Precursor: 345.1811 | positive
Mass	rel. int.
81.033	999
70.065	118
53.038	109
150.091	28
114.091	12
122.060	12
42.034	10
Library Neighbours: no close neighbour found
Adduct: [M+H]+
Neutral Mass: 344.1736
Formula: C19H24N2O4
Fragments: 81.033 C5H5O+; 70.065 C4H8N+; 53.038 C4H5+
Smiles: CCOc1ccccc1NC(=O)N(Cc1ccco1)C1CCOCC1
Instrument: Orbitrap ID-X
Collision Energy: NCE 60%
